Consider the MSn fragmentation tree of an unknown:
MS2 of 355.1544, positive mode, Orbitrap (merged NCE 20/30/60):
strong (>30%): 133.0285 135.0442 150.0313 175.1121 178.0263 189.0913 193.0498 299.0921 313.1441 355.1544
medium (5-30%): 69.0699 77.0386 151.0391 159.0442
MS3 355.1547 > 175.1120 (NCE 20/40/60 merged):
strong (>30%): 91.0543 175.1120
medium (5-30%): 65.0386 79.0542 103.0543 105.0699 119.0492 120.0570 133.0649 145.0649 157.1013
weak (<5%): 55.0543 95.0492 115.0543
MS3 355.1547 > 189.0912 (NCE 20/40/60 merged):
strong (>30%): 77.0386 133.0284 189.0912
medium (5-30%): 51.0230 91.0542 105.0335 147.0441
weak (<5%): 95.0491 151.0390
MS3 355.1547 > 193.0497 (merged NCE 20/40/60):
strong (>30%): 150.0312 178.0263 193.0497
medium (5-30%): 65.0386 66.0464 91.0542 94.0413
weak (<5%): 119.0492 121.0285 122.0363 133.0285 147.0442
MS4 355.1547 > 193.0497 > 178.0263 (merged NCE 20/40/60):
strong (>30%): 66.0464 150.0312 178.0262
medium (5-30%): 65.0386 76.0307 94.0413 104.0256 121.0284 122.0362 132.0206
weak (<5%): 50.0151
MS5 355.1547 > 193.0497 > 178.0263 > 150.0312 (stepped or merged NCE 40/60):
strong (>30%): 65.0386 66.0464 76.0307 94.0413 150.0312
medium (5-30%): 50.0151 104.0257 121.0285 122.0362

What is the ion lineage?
C21H23O5+ -(C9H8O4)-> C12H15O+
C21H23O5+ -(C9H10O3)-> C12H13O2+
C21H23O5+ -(C11H14O)-> C10H9O4+ -(CH3)-> C9H6O4+ -(CO)-> C8H6O3+
1. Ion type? [M+H]+
2. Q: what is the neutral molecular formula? C21H22O5
3. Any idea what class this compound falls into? Linear 1,3-diarylpropanoids / Chalcones and dihydrochalcones
4. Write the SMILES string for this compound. COc1c(C=CC(=O)c2ccc(O)c(CC=C(C)C)c2)ccc(O)c1O
5. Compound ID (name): Licochalcone D
